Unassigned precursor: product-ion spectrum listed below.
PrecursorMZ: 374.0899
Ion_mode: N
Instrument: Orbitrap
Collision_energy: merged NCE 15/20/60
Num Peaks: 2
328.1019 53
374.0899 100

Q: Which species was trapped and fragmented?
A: [M+Cl]-
Q: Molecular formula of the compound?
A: C16H19F2N3OS
Q: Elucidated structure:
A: CC(C)(C)NC(=O)C1CCN(c2nc3c(F)cc(F)cc3s2)C1
